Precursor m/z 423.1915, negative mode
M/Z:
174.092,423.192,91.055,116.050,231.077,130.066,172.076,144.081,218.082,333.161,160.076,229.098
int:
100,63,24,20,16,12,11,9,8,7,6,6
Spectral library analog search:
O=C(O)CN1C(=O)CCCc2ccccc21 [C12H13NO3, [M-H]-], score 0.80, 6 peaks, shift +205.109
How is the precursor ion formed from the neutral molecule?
[M-H]-
From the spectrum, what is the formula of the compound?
C24H28N2O5
Fragment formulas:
231.077 C12H11N2O3-, 218.082 C12H12NO3-, 174.092 C11H12NO-, 172.076 C11H10NO-, 144.081 C10H10N-, 130.066 C9H8N-, 116.050 C8H6N-, 91.055 C7H7-
How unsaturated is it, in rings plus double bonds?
12
Chemotaxonomic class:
Carboxylic acids and derivatives / Amino acids, peptides, and analogues
Proposed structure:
c1ccc(CCC(NC2CCc3ccccc3N(CC(=O)O)C2=O)C(=O)OCC)cc1
Name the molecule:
benazepril
MS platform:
Orbitrap ID-X
CE:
merged NCE 20/30/60
